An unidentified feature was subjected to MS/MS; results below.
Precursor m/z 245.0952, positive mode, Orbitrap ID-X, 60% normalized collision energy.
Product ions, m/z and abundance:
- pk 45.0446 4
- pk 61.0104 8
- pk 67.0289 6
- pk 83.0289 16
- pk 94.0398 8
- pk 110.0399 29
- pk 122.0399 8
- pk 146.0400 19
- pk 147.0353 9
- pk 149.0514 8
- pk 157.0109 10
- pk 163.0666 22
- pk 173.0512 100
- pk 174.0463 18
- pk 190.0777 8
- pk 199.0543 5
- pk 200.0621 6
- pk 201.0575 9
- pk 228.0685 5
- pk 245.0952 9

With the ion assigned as [M+H]+, the free molecule has mass 245.0952 - 1.0073 = 244.0879.
Filtering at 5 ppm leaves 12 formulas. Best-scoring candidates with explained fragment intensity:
C10H16N2O3S -1.0 ppm, 89%
C8H10F2N6O -2.0 ppm, 91%
C5H17ClN6OS +2.5 ppm, 52%
C11H9FN6 +2.7 ppm, 94%
Given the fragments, C11H9FN6 is the most plausible formula (+2.7 ppm; RDBE 10).
Major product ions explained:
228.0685 C11H7FN5+, loss of ammonia (H3N)
110.0399 C6H5FN+, loss of C5H5N5
Cleavage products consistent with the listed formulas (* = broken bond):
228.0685 *c1ncnc2n[nH]c(Nc3ccc(F)cc3)c12
110.0399 *Nc1ccc(F)cc1
Candidate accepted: Nc1ncnc2n[nH]c(Nc3ccc(F)cc3)c12, C11H9FN6.
What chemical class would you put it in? Organoheterocyclic compounds > Pyrazolopyrimidines > Pyrazolo3,4-dpyrimidines
